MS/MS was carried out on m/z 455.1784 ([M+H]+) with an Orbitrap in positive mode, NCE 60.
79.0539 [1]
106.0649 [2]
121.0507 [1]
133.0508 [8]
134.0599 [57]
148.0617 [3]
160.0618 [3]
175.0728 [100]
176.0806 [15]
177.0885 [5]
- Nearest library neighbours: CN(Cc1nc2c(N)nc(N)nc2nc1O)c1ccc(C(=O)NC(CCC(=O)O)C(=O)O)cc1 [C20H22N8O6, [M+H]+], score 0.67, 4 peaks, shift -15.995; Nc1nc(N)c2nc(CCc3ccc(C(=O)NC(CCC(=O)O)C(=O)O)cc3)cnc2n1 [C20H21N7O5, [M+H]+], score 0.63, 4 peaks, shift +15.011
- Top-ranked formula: C20H22N8O5
- Is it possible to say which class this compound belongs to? Amino acids, peptides, and analogues
- Substructures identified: carboxylic acid, amide, aniline nitrogen, benzene ring, pyrimidine
- What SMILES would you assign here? CN(Cc1cnc2nc(N)nc(N)c2n1)c1ccc(C(=O)NC(CCC(=O)O)C(=O)O)cc1
- Known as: methotrexate
